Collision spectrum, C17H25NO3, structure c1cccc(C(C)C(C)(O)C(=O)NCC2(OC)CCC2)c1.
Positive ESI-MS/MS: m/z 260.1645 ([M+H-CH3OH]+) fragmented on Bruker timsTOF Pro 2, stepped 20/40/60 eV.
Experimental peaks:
(67.0549, 12) C5H7+
(77.0385, 3) C6H5+
(79.0536, 3) C6H7+
(82.0301, 2) C4H4NO+
(82.0663, 9) C5H8N+
(84.0818, 76) C5H10N+
(91.0548, 75) C7H7+
(105.0698, 3) C8H9+
(110.0590, 4) C6H8NO+
(116.0626, 4) C9H8+
(117.0706, 3) C9H9+
(129.0702, 2) C10H9+
(131.0860, 21) C10H11+
(133.1020, 28) C10H13+
(149.0967, 61) C10H13O+
(155.0936, 4) C8H13NO2+
(159.0825, 3) C11H11O+
(242.1547, 14) C16H20NO+
(260.1651, 100) C16H22NO2+
Ion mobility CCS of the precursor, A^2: 159.9
